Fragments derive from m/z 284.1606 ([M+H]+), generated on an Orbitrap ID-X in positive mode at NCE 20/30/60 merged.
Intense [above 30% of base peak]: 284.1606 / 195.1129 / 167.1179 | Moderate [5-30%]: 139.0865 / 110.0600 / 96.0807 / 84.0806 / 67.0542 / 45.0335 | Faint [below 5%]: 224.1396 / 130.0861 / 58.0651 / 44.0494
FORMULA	C13H21N3O4
SMILES	COCC(=O)NCCCN1C(=O)NC2(CCCC2)C1=O
